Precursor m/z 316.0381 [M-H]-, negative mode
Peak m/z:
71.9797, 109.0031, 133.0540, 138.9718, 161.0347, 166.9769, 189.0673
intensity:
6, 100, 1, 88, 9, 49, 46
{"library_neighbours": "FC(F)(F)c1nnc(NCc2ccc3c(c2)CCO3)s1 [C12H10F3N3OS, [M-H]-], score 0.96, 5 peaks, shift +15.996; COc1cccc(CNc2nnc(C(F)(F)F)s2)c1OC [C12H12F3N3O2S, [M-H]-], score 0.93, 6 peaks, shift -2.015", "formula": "C12H10F3N3O2S", "smiles": "FC(F)(F)c1nnc(NCc2ccc3c(c2)OCCO3)s1", "instrument": "Bruker timsTOF Pro 2", "collision_energy": "40 eV", "ccs": "169.6"}
